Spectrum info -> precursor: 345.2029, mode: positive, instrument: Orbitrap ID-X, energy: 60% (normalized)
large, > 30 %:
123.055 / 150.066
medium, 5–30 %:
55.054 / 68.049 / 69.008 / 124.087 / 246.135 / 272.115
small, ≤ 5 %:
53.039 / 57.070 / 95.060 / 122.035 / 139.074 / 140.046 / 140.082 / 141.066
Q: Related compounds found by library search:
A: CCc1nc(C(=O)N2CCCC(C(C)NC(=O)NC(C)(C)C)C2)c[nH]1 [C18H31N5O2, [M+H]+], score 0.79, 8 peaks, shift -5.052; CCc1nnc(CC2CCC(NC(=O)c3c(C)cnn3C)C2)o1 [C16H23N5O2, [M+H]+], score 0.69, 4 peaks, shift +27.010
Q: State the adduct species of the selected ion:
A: [M+H]+
Q: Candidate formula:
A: C17H24N6O2
Q: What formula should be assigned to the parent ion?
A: C17H25N6O2+
Q: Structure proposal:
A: Cc1nc(-n2nc(C3CC3)cc2NC(=O)NC(C)(C)C)[nH]c(=O)c1C
